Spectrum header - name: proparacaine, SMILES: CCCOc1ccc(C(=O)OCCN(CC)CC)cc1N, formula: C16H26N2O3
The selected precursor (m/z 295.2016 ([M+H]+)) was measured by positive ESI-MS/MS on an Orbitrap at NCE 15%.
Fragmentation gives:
**above 30% of base peak** 295.2013 [C16H27N2O3+], 100.1119 [C6H14N+], 178.0862 [C10H12NO2+]
**5-30%** 222.1123 [C12H16NO3+]
